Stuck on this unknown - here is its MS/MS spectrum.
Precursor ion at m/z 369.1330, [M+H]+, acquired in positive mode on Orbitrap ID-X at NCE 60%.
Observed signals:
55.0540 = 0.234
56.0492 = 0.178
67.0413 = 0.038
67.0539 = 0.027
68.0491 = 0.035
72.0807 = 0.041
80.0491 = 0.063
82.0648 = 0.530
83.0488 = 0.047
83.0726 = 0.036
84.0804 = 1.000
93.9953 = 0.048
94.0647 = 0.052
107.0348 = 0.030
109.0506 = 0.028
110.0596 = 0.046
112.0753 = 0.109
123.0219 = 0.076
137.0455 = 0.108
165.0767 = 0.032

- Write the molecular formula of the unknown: C14H20N6O4S
- SMILES: CCOc1cnc(-c2noc(C3CCN(S(=O)(=O)NC)CC3)n2)cn1
